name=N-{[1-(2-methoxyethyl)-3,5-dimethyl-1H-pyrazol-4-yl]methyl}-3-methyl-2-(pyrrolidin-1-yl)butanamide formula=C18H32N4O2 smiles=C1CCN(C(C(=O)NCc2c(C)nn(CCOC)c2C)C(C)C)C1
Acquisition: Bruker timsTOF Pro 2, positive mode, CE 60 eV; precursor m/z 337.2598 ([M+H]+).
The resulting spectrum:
68.050 9 C4H6N+
70.066 7 C4H8N+
80.050 2 C5H6N+
94.066 6 C6H8N+
96.081 6 C6H10N+
108.082 2 C7H10N+
109.076 100 C6H9N2+
111.105 10 C7H13N+
122.084 4 C7H10N2+
123.091 6 C7H11N2+
126.128 38 C8H16N+
135.092 21 C8H11N2+
167.119 23 C9H15N2O+
CCS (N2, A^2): 186.1
